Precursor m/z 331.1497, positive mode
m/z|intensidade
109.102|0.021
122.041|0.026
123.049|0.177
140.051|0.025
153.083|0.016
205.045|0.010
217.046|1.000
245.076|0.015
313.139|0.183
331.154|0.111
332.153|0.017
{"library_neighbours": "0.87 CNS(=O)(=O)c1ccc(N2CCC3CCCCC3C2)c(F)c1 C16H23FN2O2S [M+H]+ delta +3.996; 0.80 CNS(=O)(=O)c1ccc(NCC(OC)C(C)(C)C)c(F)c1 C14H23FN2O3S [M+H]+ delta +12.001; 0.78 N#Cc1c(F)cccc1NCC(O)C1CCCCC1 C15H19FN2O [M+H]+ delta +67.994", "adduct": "[M+H]+", "formula": "C15H23FN2O3S", "fragments": "313.139 C15H22FN2O2S+, 217.046 C8H10FN2O2S+", "smiles": "CNS(=O)(=O)c1ccc(NCC2(C)CCCCC2O)c(F)c1", "instrument": "Bruker timsTOF Pro 2", "collision_energy": "20/40/60 eV combined", "ccs": "181.5"}
